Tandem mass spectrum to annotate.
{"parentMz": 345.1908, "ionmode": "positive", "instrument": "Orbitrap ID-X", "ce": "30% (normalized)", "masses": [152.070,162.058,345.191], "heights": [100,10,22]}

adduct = [M+H]+
neutral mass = 344.1848
fragments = 152.070 C8H10NO2+
formula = C18H24N4O3
groups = amide, methoxy, pyridine, piperazine
smiles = COc1ccnc(N2CCN(C(=O)c3c(C)noc3C(C)C)CC2)c1
